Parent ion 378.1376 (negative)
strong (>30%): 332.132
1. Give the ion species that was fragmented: [M+HCOO]-
2. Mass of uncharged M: 333.1390
3. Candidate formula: C19H16FN5
4. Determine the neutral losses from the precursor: CH2O2 (formic acid from the adduct) to 332.132
5. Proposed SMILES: Cc1ccccc1-n1ncc2c(NCc3ccc(F)cc3)ncnc21
6. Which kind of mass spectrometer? Orbitrap ID-X
7. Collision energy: NCE 20
